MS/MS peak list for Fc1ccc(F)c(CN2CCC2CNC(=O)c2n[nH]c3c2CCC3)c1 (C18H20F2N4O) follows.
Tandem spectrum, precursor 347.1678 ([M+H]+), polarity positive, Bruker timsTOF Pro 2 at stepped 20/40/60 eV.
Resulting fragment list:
No.,MZ,Intensity,assignment
1,127.0365,100,C7H5F2+
2,135.0562,57,C7H7N2O+
3,156.0629,31,C8H8F2N+
4,192.1138,65,C10H14N3O+
5,196.0938,9,C11H12F2N+
6,347.1689,24,C18H21F2N4O+
